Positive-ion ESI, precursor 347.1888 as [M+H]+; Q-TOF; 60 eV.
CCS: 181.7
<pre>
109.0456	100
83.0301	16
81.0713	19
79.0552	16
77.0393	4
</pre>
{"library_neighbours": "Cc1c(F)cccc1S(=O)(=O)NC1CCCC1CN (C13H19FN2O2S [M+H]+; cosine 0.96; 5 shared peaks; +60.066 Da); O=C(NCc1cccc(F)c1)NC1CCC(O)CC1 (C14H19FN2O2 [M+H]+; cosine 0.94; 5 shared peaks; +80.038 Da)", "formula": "C18H23FN4O2", "precursor_ion": "C18H24FN4O2+", "fragments": "109.0456 C7H6F+, 81.0713 C6H9+", "smiles": "COCCC1(C(=O)Nc2nnn(Cc3ccccc3F)c2C)CCC1"}
